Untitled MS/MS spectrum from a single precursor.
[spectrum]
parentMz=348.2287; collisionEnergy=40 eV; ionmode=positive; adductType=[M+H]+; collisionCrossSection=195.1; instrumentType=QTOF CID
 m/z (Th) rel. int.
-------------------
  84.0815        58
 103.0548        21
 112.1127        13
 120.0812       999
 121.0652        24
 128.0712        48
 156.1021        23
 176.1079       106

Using [M+H]+, the arithmetic 348.2287 - 1.0073 gives 347.2214 Da for M.
Mass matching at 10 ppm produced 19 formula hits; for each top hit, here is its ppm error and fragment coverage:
C19H29N3O3 +1.5 ppm, 100%
C13H30N7O2P +4.5 ppm, 90%
C12H26FN9O2 +6.0 ppm, 90%
C15H25N9O +9.3 ppm, 94%
Fragment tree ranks C19H29N3O3 first (+1.5 ppm, RDBE 7).
The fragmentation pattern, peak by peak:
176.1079 C11H14NO+, loss of C8H16N2O2
128.0712 C6H10NO2+, loss of C13H20N2O
120.0812 C8H10N+, loss of C11H20N2O3
84.0815 C5H10N+, loss of C14H20N2O3; tetrahydropyridinium (piperidine type)
Substructure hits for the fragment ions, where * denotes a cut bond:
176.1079 *C(C)c1ccc(NC(=O)CC)cc1
128.0712 *OC1CCN(C(*)=O)CC1
84.0815 *C1CCN(*)CC1
The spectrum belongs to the C19H29N3O3 compound CCOC1CCN(C(=O)NC(C)c2ccc(NC(=O)CC)cc2)CC1.
